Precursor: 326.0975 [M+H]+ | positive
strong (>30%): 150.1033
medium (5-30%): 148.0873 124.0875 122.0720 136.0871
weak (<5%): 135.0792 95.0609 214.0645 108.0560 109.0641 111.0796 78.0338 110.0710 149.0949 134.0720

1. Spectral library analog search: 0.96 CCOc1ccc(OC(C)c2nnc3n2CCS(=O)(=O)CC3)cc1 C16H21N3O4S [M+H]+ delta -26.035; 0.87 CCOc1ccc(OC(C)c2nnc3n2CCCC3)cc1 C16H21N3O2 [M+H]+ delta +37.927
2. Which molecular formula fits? C14H16FN3O3S
3. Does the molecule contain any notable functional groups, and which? sulfone, benzene ring, aryl fluoride
4. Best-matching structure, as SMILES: CC(Oc1ccc(F)cc1)c1nnc2n1CCS(=O)(=O)CC2
5. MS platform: Bruker timsTOF Pro 2
6. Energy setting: 60 eV
7. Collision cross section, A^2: 174.3
